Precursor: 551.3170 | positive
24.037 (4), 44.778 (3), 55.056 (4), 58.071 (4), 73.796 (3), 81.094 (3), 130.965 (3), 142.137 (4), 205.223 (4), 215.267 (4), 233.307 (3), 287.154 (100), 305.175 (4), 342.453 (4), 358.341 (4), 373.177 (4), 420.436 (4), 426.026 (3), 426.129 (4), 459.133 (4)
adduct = [2M+Na]+
formula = C15H21FN2O
precursor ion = C30H42F2N4NaO2+
smiles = Cc1ccc(CNC(=O)N2CCCCC2C)cc1F
name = N-[(3-fluoro-4-methylphenyl)methyl]-2-methylpiperidine-1-carboxamide
instrument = Bruker timsTOF Pro 2
collision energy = 40 eV
ccs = 284.4
